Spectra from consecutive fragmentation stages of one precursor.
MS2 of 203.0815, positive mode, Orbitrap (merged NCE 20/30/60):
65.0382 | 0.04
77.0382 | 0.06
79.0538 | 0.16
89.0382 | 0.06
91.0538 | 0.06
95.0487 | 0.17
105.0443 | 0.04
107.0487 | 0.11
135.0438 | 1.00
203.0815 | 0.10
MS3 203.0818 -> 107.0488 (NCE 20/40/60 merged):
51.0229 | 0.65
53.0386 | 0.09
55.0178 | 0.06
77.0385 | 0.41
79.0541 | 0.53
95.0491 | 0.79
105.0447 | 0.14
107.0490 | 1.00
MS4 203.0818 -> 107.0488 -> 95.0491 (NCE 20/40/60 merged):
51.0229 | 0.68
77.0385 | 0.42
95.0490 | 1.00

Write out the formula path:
C11H11N2O2+ -(C4H4N2O)-> C7H7O+ -(C)-> C6H7O+
ADDUCT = [M+H]+
FORMULA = C11H10N2O2
SMILES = O=C(O)c1cccc(Cn2cccn2)c1
